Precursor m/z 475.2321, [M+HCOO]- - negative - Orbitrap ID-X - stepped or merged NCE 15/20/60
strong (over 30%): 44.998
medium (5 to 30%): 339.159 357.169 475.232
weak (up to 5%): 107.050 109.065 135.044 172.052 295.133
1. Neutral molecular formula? C25H34O6
2. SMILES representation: CCCC1OC2CC3C4CCC5=CC(=O)C=CC5(C)C4C(O)CC3(C)C2(C(=O)CO)O1
3. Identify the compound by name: budesonide
